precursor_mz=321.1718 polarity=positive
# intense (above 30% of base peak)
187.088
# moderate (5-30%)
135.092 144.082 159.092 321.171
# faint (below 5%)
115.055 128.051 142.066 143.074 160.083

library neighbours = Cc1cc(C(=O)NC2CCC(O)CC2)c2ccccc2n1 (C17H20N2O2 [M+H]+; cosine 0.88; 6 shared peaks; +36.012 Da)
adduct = [M+H]+
candidate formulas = C19H20N4O (+2.5 ppm), C17H25N2O2P (-2.6 ppm), C11H24F4N4S (-3.9 ppm), C19H28S2 (+4.0 ppm); 30 CHNOPSFCl formulas within 10 ppm
formula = C19H20N4O
precursor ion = C19H21N4O+
rdbe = 12
smiles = Cc1cc(C(=O)NC2CCCc3c2cnn3C)c2ccccc2n1
instrument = Bruker timsTOF Pro 2
collision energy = stepped 20/40/60 eV
ccs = 184.8
